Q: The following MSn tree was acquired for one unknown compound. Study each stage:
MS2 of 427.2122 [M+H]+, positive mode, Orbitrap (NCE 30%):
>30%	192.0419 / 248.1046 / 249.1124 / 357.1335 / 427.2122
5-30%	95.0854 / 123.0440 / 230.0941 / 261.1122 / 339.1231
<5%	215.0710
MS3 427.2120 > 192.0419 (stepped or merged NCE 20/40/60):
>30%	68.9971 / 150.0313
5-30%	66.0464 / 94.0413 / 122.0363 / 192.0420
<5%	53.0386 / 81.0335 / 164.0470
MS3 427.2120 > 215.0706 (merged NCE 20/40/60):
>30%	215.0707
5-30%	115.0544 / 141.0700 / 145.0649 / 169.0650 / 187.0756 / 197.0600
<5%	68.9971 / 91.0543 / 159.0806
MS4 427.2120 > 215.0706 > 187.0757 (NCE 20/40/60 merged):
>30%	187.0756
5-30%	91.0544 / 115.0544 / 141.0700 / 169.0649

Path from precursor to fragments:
C25H31O6+ -(C15H23O2)-> C10H8O4+
C25H31O6+ -(C12H20O3)-> C13H11O3+ -(CO)-> C12H11O2+
Formula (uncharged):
C25H30O6
Tentative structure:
CCCCCc1cc2cc(O)cc(Oc3c(O)cc(O)cc3CCCCC)c2c(=O)o1
